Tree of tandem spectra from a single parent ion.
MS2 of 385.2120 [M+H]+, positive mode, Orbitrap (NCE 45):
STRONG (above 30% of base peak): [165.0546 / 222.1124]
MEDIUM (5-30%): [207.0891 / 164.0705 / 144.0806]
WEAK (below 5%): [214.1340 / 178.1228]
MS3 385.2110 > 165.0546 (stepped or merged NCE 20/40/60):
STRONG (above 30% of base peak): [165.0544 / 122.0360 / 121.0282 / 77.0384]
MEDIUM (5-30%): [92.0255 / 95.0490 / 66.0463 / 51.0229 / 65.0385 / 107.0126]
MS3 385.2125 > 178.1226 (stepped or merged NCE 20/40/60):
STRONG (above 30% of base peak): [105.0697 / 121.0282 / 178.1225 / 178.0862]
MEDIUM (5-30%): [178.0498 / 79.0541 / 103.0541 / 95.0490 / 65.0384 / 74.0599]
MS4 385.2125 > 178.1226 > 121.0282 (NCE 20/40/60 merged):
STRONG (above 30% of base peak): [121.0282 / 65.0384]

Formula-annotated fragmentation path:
C22H29N2O4+ -(C13H20N2O)-> C9H9O3+
C22H29N2O4+ -(C11H13NO3)-> C11H16NO+
Formula	C22H28N2O4
Smiles	COc1cccc(C(=O)NCCCN2CCOC(c3ccccc3)C2)c1OC
